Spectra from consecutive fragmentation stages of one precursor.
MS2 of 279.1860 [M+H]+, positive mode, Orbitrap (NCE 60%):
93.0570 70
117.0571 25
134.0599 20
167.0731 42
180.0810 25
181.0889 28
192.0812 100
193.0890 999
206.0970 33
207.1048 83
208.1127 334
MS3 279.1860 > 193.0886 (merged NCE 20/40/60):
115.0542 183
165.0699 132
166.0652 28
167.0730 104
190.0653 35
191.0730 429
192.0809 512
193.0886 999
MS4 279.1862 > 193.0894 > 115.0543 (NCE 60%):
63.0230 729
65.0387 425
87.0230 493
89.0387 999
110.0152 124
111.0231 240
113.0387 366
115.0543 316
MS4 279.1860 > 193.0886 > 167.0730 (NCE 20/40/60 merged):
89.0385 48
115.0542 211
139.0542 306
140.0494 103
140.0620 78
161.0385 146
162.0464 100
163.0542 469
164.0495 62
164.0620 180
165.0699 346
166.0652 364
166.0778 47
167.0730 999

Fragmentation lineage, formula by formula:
C19H23N2+ -(C5H12N)-> C14H11N+ -(C5H4N)-> C9H7+
C19H23N2+ -(C5H12N)-> C14H11N+ -(C2H2)-> C12H9N+
{"formula": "C19H22N2", "smiles": "Cc1ccc(C(=CCN2CCCC2)c2ccccn2)cc1", "name": "triprolidine"}
